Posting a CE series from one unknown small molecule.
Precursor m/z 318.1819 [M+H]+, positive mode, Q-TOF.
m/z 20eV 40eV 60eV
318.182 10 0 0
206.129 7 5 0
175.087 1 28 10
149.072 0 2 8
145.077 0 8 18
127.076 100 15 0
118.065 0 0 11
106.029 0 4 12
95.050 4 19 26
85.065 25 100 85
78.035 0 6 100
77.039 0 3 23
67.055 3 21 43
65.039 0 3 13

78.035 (C5H4N+) becomes the base peak at high energy, while 127.076 (C7H11O2+) holds that role at low energy.
Question: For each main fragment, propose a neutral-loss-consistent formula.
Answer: 175.087 C10H11N2O+; 145.077 C9H9N2+; 127.076 C7H11O2+; 118.065 C8H8N+; 106.029 C6H4NO+; 95.050 C6H7O+; 85.065 C5H9O+; 78.035 C5H4N+
Question: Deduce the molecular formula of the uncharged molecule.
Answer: C17H23N3O3
Question: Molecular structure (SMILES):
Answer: COCCC1(C(=O)N2CCN(C(=O)c3ccccn3)CC2)CC1
